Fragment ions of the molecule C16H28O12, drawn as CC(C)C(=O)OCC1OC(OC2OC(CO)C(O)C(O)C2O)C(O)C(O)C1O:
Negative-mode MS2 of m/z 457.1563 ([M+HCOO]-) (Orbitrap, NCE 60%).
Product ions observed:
101.061,6 [C5H9O2-]
101.024,34 [C4H5O3-]
87.045,100 [C4H7O2-]
87.008,42 [C3H3O3-]
73.029,10 [C3H5O2-]
71.014,13 [C3H3O2-]
59.014,21 [C2H3O2-]
44.998,20 [CHO2-]
